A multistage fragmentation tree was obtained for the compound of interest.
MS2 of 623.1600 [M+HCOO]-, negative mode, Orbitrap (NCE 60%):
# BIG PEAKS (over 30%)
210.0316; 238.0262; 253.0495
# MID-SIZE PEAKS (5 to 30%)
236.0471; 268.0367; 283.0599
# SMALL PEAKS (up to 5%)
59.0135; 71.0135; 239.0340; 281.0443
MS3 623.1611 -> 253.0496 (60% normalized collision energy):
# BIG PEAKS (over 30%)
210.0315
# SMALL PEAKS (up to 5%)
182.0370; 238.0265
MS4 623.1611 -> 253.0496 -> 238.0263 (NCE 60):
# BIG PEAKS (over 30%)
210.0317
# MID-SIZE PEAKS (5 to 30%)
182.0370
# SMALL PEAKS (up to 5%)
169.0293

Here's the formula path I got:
C28H31O16- -(C13H22O12)-> C15H9O4- -(CH3)-> C14H6O4-
Formula	C27H30O14
Class	Anthraquinones
Smiles	COc1c(CO)c(OC2OC(COC3OCC(O)C(O)C3O)C(O)C(O)C2O)cc2c1C(=O)c1ccccc1C2=O
Name	damnacanthol-3-O-beta-primeveroside
Main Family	Rubiaceae
